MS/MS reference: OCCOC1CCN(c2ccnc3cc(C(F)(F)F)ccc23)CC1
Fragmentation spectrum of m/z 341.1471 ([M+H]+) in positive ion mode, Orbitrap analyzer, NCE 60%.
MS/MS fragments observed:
(55.054 0.02)
(156.068 0.08)
(198.052 0.11)
(224.056 0.07)
(225.063 1.00)
(279.110 0.05)
(341.147 0.05)
